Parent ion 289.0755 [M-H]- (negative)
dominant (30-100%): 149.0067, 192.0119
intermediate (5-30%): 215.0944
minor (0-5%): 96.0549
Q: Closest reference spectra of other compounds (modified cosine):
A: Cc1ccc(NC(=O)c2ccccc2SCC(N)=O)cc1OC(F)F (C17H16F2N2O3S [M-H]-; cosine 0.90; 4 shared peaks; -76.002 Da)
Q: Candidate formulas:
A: C8H15ClN8S (-0.4 ppm), C13H14N4O2S (-3.3 ppm), C7H13F3N4O5 (-3.5 ppm), C13H11F5N2 (-5.0 ppm), C8H9F3N8O (-8.2 ppm); 51 CHNOPSFCl formulas within 10 ppm
Q: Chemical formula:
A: C13H14N4O2S
Q: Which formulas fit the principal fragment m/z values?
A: 192.0119 C9H6NO2S-; 149.0067 C8H5OS-
Q: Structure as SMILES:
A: Cn1ccc(NC(=O)c2ccccc2SCC(N)=O)n1
Q: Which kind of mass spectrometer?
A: Bruker timsTOF Pro 2
Q: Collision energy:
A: 20 eV
Q: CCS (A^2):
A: 168.3
